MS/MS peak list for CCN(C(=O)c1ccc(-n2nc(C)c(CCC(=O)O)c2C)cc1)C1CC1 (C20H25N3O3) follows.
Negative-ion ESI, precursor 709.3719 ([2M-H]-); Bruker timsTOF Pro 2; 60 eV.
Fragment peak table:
>30%: 310.193 [C19H24N3O-], 354.182 [C20H24N3O3-]
5-30%: 253.134 [C16H17N2O-]
<5%: 282.161 [C17H20N3O-], 294.161 [C18H20N3O-], 336.171 [C20H22N3O2-]
CCS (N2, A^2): 258.8
